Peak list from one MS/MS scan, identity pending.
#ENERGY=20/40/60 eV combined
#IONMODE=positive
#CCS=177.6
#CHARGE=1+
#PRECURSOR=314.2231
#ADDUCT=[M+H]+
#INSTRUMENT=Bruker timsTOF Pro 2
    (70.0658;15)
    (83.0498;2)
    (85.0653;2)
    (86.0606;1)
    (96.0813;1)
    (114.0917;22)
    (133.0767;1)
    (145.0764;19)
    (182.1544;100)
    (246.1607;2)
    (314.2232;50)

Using [M+H]+, the arithmetic 314.2231 - 1.0073 gives 313.2158 Da for M.
11 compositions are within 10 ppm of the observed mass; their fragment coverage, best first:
C19H27N3O +1.3 ppm, 89%
C16H28FN3O2 -2.3 ppm, 76%
C17H32NO2P -4.0 ppm, 76%
C18H32ClNO -4.5 ppm, 76%
Given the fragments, C19H27N3O is the most plausible formula (+1.3 ppm; RDBE 8).
Main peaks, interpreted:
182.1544 C11H20NO+, loss of C8H8N2
145.0764 C9H9N2+, loss of C10H19NO
114.0917 C6H12NO+, loss of C13H16N2
70.0658 C4H8N+, loss of C15H20N2O
Best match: O1CCCC1CN(Cc1nc2ccccc2n1C)C1CCCC1 [C19H27N3O]
